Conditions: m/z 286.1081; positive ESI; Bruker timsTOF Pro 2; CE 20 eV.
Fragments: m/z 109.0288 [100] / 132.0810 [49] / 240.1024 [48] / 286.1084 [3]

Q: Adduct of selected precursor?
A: [M+H]+
Q: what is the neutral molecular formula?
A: C16H15NO4
Q: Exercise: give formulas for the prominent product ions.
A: 240.1024 C15H14NO2+, 132.0810 C9H10N+, 109.0288 C6H5O2+
Q: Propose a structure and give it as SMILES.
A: Cc1cc(C(=O)N2CCc3ccccc3C2C(=O)O)co1
